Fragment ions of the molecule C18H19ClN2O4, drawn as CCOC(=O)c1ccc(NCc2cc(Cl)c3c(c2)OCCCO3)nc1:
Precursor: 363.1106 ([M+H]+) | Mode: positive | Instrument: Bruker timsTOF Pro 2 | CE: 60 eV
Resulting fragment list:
75.024, 71 = C6H3+; 77.039, 208 = C6H5+; 105.070, 64 = C8H9+; 111.000, 147 = C6H4Cl+; 113.016, 93 = C6H6Cl+; 115.055, 70 = C9H7+; 138.995, 156 = C7H4ClO+; 141.010, 46 = C7H6ClO+; 151.051, 104 = C7H7N2O2+; 157.006, 399 = C7H6ClO2+; 169.005, 1000 = C8H6ClO2+
